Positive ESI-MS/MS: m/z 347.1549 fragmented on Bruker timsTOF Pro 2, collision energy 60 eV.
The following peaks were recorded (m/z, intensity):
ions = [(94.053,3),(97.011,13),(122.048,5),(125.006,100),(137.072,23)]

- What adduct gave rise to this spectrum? [M+H]+
- Which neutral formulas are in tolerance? C15H27N2O3PS (-1.1 ppm), C12H25F2N2O5P (+2.0 ppm), C17H22N4O2S (+3.7 ppm), C11H25Cl2FN6O (+7.3 ppm); 65 CHNOPSFCl formulas within 10 ppm
- Assigned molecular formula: C17H22N4O2S
- Which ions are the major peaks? 137.072 C7H9N2O+, 125.006 C6H5OS+, 122.048 C6H6N2O+, 97.011 C5H5S+
- Proposed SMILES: N1(C(=O)c2ccc(C)s2)CCN(C(=O)c2cc(C(C)C)[nH]n2)CC1
- Name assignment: 1-(5-methylthiophene-2-carbonyl)-4-[5-(propan-2-yl)-1H-pyrazole-3-carbonyl]piperazine
